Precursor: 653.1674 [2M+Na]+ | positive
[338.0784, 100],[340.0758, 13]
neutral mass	315.0887
formula	C15H14ClN5O
instrument	Bruker timsTOF Pro 2
collision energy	20/40/60 eV combined
ccs	238.1
